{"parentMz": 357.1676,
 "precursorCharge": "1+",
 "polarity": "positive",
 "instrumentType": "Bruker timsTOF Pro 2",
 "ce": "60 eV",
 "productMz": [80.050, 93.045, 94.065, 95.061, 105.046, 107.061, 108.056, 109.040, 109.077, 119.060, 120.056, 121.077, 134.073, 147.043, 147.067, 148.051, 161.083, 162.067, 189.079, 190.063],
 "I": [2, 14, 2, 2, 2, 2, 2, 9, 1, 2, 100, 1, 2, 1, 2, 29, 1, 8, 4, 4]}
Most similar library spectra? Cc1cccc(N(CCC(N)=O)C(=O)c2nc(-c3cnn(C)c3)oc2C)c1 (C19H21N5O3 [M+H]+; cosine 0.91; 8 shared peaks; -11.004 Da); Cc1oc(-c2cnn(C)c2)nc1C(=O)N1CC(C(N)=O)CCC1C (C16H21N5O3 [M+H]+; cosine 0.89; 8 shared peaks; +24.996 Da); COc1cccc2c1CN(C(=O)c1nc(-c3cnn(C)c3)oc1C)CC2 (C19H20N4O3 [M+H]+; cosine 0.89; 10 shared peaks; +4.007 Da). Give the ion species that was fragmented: [M+H]+. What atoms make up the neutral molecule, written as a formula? C17H20N6O3. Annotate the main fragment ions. 148.051 C7H6N3O+; 120.056 C6H6N3+; 93.045 C5H5N2+. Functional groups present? amide; morpholine; pyrazole. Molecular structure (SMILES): Cc1oc(-c2cnn(C)c2)nc1C(=O)N1CCOC(c2cnn(C)c2)C1.
